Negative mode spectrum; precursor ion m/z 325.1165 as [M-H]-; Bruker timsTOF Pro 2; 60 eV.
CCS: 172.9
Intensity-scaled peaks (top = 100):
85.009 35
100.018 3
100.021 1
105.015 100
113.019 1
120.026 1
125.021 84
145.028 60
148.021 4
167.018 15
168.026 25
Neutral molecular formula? C16H17F3N2O2
What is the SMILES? O=C(Cc1cc(F)c(F)cc1F)NC1CCC(=O)NC1C1CC1
